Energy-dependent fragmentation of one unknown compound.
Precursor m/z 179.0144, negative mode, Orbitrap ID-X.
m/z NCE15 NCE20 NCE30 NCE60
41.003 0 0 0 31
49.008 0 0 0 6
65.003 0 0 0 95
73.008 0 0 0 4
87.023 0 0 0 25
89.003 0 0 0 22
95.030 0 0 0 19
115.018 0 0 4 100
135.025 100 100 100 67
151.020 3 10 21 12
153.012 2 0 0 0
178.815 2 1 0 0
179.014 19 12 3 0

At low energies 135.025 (C8H4FO-) dominates the spectrum; 115.018 (C8H3O-) does so at high energies.
Which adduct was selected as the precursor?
[M-H]-
Propose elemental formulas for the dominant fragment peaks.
151.020 C8H4FO2-, 135.025 C8H4FO-, 115.018 C8H3O-, 87.023 C7H3-
Formula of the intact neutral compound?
C9H5FO3
2D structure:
C(=O)(O)c1coc2ccc(F)cc12
